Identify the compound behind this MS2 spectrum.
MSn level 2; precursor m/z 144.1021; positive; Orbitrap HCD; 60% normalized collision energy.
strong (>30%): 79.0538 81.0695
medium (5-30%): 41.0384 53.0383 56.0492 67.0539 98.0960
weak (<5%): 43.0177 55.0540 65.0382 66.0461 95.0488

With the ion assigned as [M+H]+, the free molecule has mass 144.1021 - 1.0073 = 143.0948.
Formula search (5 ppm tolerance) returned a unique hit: C7H13NO2 [+1.4 ppm; RDBE 2].
Explaining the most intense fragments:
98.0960 C6H12N+, loss of formic acid (or H2O + CO) (CH2O2)
81.0695 C6H9+, loss of CH5NO2
79.0538 C6H7+, loss of CH7NO2
67.0539 C5H7+, loss of C2H7NO2
65.0382 C5H5+, loss of C2H9NO2
56.0492 C3H6N+, loss of C4H8O2
55.0540 C4H7+, loss of C3H7NO2
53.0383 C4H5+, loss of C3H9NO2
41.0384 C3H5+, loss of C4H9NO2
Here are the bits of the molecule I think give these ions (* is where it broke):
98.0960 *C(N)C1CCCC1
81.0695 *C(*)C1CCCC1
79.0538 *C(*)C1CCCC1
67.0539 *C1CCCC1
Which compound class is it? Organic acids and derivatives / Carboxylic acids and derivatives
So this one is Cyclopentylglycine, C7H13NO2, with SMILES NC(C(=O)O)C1CCCC1.
